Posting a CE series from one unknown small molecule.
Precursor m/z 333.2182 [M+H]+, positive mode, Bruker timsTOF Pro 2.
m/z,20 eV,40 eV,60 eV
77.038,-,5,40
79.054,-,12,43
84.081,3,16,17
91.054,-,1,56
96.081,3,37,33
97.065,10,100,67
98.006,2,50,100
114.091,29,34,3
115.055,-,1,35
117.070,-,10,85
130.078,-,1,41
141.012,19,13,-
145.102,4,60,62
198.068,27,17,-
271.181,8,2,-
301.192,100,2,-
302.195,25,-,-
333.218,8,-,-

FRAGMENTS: 301.192 C18H25N2O2+; 145.102 C11H13+; 130.078 C10H10+; 117.070 C9H9+; 115.055 C9H7+; 114.091 C6H12NO+; 97.065 C6H9O+; 96.081 C6H10N+
FORMULA: C19H28N2O3
SMILES: COC1(CNC(=O)NCC2CCCc3ccccc32)CCOCC1
